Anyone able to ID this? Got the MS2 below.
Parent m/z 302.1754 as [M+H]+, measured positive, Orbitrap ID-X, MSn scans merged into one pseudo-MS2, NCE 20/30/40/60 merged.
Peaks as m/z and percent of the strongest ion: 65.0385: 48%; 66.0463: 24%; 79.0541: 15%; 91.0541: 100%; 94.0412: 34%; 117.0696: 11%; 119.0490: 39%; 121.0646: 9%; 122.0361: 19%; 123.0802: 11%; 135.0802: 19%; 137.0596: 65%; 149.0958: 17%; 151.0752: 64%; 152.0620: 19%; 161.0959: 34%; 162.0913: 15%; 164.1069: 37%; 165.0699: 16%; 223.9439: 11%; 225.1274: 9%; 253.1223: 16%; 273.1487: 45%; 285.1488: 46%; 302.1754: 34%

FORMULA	C18H23NO3
GROUPS	phenol; methoxy; secondary amine; benzene ring
SMILES	COC1=CCC2=C(CCNC2Cc2ccc(O)c(OC)c2)C1
